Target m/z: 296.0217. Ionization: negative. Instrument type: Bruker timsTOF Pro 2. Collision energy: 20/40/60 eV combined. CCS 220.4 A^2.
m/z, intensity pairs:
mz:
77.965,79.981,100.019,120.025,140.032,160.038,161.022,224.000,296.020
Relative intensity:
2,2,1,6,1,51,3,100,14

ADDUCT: [M-H]-
FORMULA: C10H10F3NO4S
SMILES: O=S(=O)(NCCC(=O)O)c1cccc(C(F)(F)F)c1
